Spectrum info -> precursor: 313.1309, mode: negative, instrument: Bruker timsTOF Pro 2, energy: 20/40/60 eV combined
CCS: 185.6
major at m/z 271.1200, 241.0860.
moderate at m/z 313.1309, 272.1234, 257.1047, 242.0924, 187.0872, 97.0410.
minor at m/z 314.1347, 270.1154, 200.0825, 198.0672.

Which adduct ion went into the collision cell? [M-H]-
Molecule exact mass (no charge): 314.1379
Candidate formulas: C16H18N4O3 (+0.9 ppm), C9H15FN10O2 (+5.8 ppm), C16H18F4N2 (-7.8 ppm); 40 CHNOPSFCl formulas within 10 ppm
Write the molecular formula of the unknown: C16H18N4O3
Connectivity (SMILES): Cc1cc(NC(=O)C(C)Nc2ccc3c(c2)NC(=O)CC3)no1
Compound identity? N-(5-methyl-1,2-oxazol-3-yl)-2-[(2-oxo-1,2,3,4-tetrahydroquinolin-7-yl)amino]propanamide
